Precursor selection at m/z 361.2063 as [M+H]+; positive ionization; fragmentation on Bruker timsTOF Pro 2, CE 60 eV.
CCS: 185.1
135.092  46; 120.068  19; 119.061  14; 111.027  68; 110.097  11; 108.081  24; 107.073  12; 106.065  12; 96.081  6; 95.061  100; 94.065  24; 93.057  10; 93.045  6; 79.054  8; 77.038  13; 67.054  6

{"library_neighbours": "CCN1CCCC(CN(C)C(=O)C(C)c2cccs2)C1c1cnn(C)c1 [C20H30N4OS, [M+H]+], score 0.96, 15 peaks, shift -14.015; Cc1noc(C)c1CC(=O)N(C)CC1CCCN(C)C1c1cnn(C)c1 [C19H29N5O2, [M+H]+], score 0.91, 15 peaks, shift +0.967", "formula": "C19H28N4OS", "fragments": "135.092 C8H11N2+, 111.027 C6H7S+, 95.061 C5H7N2+", "rdbe": "8", "groups": "amide; tertiary amine; piperidine; thiophene; pyrazole", "smiles": "c1(C2C(CN(C)C(=O)C(C)c3cccs3)CCCN2C)cnn(C)c1"}
